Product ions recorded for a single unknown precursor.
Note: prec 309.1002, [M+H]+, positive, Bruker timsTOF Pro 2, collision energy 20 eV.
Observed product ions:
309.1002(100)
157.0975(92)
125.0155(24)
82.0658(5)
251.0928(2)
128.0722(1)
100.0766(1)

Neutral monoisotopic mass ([M+H]+): 309.1002 - 1.0073 = 308.0929 Da
My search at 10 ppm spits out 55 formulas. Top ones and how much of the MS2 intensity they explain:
C15H17ClN2O3 +0.5 ppm, 100%
C10H14F2N4O5 -1.0 ppm, 100%
C14H17N2O4P +1.1 ppm, 100%
Explained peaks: C15H17ClN2O3 ties C10H14F2N4O5. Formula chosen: C15H17ClN2O3 (+0.5 ppm, RDBE 8).
Fragment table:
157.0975 C7H13N2O2+, loss of C8H5ClO
125.0155 C7H6Cl+, loss of C8H12N2O3; chlorobenzyl
82.0658 C5H8N+, loss of C10H10ClNO3
Fragment-to-structure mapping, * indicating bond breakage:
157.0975 *N1CCC2OCC(=O)NC2C1
125.0155 *Cc1ccccc1Cl
So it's O=C1COC2CCN(C(=O)Cc3ccccc3Cl)CC2N1, which fits C15H17ClN2O3.
